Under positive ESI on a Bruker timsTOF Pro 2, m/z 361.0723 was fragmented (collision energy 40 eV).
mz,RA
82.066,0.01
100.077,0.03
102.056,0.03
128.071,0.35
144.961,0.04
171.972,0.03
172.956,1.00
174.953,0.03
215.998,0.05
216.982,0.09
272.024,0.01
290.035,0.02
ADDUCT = [M+H]+
PRECURSOR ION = C15H19Cl2N2O4+
FORMULA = C15H18Cl2N2O4
SMILES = O=C(O)CN(C)CC1CN(C(=O)c2cc(Cl)ccc2Cl)CCO1
